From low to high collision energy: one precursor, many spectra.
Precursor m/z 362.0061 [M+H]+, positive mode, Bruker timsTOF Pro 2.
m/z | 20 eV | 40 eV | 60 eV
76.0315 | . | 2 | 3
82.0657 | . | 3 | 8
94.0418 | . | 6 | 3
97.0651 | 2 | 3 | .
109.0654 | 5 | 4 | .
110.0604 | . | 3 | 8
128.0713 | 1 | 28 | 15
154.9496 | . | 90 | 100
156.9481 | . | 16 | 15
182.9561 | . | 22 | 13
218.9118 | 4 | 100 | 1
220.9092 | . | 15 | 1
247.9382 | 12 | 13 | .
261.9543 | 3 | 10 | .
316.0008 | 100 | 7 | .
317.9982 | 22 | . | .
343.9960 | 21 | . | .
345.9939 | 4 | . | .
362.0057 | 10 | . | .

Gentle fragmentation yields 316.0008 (C12H15BrNO2S+) as the main ion, while stronger fragmentation makes 154.9496 (C6H4Br+) the main ion.
formula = C13H16BrNO4S
name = 1-(2-bromobenzenesulfonyl)-6-methylpiperidine-3-carboxylic acid
smiles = CC1CCC(C(=O)O)CN1S(=O)(=O)c1ccccc1Br
